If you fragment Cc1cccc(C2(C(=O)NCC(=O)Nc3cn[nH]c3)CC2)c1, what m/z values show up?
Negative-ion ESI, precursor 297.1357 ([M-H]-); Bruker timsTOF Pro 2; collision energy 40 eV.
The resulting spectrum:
质荷比	相对强度
82.0414	63
83.0247	15
92.0253	7
108.0200	57
137.0447	23
165.0424	100
186.0917	23
214.0845	10
